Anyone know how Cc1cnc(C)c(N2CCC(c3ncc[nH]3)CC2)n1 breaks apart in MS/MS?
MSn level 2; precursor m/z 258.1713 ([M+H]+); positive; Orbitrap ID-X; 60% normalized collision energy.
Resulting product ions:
(56.0492) 15
(59.0489) 34
(69.0444) 17
(69.0695) 9
(70.0648) 13
(80.0491) 23
(81.0444) 39
(95.0601) 10
(98.0961) 24
(106.0522) 20
(107.0601) 83
(109.0757) 25
(119.0601) 34
(120.0679) 44
(121.0757) 14
(123.0788) 11
(133.0757) 14
(135.0915) 96
(136.0867) 26
(188.1182) 100
